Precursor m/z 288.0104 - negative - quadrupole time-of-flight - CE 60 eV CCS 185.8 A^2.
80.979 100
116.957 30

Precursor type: [M-H]-
Which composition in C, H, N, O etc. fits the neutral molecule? C11H12ClNO4S
Top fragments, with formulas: 116.957 C4H2ClS-; 80.979 C4HS-
Structure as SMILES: O=C(O)CC1COCCN1C(=O)c1ccc(Cl)s1
